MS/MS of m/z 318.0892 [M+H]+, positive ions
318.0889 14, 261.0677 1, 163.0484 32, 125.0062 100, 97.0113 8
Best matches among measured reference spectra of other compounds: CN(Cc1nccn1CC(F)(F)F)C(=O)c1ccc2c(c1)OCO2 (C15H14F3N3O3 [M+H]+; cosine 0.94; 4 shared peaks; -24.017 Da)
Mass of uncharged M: 317.0810
Assigned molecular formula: C13H14F3N3OS
Translate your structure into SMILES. Cc1ccsc1C(=O)N(C)Cc1nccn1CC(F)(F)F
Instrument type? Bruker timsTOF Pro 2
Which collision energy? 20/40/60 eV combined
CCS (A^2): 166.4
